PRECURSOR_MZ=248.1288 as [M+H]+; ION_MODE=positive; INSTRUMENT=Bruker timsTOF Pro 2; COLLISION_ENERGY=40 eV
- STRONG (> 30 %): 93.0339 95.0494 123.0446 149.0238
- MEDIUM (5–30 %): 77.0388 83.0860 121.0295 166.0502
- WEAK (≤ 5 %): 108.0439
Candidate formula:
C14H17NO3
Which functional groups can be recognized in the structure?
amide; benzene ring
Elucidated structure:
C1CCC(C)C1NC(=O)c1ccc2c(c1)OCO2
